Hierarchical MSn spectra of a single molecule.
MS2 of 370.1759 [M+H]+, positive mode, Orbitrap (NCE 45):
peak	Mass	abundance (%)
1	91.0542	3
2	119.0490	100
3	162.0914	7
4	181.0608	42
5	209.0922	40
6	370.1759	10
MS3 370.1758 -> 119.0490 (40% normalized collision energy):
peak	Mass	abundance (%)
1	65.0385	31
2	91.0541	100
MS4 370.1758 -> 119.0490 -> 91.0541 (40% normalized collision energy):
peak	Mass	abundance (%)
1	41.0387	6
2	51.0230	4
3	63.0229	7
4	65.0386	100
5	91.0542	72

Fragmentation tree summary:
C20H24N3O4+ -(C12H17N3O3)-> C8H7O+ -(CO)-> C7H7+
Question: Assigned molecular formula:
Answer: C20H23N3O4
Question: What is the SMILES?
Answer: CCOc1cn2c(cc1=O)C(=O)N(CCNC(=O)c1ccccc1C)CC2
